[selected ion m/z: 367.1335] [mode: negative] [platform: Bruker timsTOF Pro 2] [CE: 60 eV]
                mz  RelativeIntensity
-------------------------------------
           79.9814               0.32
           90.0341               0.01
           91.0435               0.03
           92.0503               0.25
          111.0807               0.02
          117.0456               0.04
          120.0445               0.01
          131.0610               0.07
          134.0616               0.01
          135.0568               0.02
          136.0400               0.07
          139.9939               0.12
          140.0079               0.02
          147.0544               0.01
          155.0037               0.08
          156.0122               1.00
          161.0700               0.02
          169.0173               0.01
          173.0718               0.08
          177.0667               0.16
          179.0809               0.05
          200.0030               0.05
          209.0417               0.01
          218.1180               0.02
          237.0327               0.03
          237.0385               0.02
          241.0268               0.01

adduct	[M-H]-
formula	C17H24N2O5S
smiles	O=C(c1ccc(S(N)(=O)=O)cc1)N1CCOCC1C1CCCCC1O
